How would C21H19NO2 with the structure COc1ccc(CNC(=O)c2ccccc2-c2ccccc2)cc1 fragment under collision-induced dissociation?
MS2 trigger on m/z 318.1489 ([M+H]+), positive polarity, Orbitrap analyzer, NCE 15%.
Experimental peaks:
```text
121.0641 | 1000
181.0644 | 771
210.0914 | 62
318.1498 | 74
```
